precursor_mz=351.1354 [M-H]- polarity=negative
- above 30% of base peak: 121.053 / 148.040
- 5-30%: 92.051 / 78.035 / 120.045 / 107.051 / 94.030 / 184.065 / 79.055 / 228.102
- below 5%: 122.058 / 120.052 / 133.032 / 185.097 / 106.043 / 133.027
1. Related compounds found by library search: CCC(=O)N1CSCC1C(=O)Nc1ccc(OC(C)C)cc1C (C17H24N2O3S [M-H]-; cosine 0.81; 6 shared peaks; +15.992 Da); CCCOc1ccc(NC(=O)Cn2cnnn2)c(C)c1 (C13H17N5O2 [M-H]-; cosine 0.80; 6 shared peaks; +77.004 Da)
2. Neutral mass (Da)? 352.1423
3. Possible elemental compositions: C11H22FN6O4P (+0.7 ppm), C20H20N2O4 (+1.0 ppm), C8H20F4N8OS (+2.8 ppm); 76 CHNOPSFCl formulas within 10 ppm
4. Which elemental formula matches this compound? C20H20N2O4
5. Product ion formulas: 148.040 C8H6NO2-, 121.053 C7H7NO-, 92.051 C6H6N-
6. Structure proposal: Cc1cc(NC(=O)C2CC=CCC2C(=O)O)ccc1Oc1cccnc1
7. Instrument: Bruker timsTOF Pro 2
8. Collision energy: 60 eV
9. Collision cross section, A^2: 193.6
